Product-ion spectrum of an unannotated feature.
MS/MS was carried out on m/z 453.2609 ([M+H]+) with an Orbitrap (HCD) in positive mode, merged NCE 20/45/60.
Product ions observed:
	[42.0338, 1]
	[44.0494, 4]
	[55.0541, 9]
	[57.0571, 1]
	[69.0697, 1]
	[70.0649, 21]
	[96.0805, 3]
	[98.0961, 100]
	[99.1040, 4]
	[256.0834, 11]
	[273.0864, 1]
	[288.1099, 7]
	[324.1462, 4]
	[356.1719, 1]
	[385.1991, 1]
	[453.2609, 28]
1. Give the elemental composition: C24H32N6O3
2. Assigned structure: COc1cc(OC2CCN(C)CC2)ccc1Nc1ncc2c(n1)n(C1CCCC1)c(=O)n2C
